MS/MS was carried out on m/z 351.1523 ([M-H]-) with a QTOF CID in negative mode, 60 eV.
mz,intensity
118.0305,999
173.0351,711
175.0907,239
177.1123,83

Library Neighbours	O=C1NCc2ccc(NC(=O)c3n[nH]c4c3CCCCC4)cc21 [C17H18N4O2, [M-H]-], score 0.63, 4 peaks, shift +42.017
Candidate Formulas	C23H25ClO (+0.5 ppm), C21H21FN2O2 (+2.5 ppm), C26H21F (-9.0 ppm); 57 CHNOPSFCl formulas within 10 ppm
Formula	C21H21FN2O2
Smiles	O=C1NCc2ccc(NC(=O)C3(c4cccc(F)c4)CCCCC3)cc21
